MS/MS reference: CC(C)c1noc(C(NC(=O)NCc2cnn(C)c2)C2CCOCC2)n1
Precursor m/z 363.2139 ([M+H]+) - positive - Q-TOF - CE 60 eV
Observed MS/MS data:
msms <- data.frame(mzs = c(67.054, 79.054, 83.060, 84.080, 95.061, 97.065, 114.091),
  intensities = c(33, 26, 70, 20, 1000, 157, 34))
